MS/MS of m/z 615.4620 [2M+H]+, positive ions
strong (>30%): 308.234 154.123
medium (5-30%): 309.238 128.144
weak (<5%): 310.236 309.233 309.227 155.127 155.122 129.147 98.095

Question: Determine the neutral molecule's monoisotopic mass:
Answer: 307.2260
Question: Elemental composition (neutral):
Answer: C17H29N3O2
Question: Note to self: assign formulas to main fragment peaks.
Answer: 308.234 C17H30N3O2+; 154.123 C9H16NO+; 128.144 C8H18N+
Question: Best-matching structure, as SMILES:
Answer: Cc1noc(C)c1CCCNC(=O)N1CCC(C)CC(C)C1
Question: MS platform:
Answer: Bruker timsTOF Pro 2
Question: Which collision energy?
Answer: 40 eV
Question: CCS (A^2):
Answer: 245.5
